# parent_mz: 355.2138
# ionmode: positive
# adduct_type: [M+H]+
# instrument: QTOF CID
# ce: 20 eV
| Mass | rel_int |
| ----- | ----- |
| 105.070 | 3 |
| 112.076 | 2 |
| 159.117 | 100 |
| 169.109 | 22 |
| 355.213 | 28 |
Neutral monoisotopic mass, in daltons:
354.2056
Annotated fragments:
169.109 C7H13N4O+; 159.117 C12H15+; 105.070 C8H9+
Provide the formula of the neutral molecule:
C20H26N4O2
Which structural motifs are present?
amide; methoxy; benzene ring; pyrrolidine
Give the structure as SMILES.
COC1CN(C(=O)C2(c3cccc(C)c3)CCCC2)CC1c1c[nH]nn1
Identify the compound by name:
4-[(3S,4S)-4-methoxy-1-[1-(3-methylphenyl)cyclopentanecarbonyl]pyrrolidin-3-yl]-1H-1,2,3-triazole
